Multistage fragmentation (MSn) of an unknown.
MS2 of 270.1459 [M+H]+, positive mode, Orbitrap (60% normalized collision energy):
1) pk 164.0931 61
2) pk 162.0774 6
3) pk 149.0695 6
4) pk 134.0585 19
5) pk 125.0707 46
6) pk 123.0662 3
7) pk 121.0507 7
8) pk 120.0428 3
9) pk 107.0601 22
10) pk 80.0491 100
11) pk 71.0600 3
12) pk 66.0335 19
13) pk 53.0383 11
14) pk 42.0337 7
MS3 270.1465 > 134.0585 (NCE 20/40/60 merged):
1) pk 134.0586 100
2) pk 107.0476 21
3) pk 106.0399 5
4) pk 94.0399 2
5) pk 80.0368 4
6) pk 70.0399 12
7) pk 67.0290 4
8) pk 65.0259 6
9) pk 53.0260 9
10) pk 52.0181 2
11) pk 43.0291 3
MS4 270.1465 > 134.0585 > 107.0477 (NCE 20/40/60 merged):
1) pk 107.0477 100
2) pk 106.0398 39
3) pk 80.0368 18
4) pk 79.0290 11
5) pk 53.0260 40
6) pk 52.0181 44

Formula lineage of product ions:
C13H16N7+ -(C7H10N3)-> C6H6N4+ -(CHN)-> C5H5N3+
Which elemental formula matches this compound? C13H15N7
Structure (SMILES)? Cc1cnc(Cn2cnc3c(N(C)C)ncnc32)cn1
What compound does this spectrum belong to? N,N-dimethyl-9-[(5-methylpyrazin-2-yl)methyl]-9H-purin-6-amine
